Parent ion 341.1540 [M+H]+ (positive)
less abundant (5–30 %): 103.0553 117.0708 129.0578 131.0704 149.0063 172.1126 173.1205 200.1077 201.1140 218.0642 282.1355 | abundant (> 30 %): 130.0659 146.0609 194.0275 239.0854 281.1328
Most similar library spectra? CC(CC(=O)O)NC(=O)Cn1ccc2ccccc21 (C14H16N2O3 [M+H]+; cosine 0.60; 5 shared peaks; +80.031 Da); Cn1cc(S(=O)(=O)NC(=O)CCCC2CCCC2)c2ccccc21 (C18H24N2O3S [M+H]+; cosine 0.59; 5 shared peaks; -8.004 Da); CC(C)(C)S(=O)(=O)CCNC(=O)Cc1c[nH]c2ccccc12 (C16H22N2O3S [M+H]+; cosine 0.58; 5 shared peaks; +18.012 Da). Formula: C16H24N2O4S. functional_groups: amide, methoxy, sulfonamide, benzene ring. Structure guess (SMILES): O(C)C(C)(C)C(=O)N1CCc2c(cccc2S(=O)(=O)N(C)C)C1. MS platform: Bruker timsTOF Pro 2. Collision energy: 40 eV. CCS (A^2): 180.1.
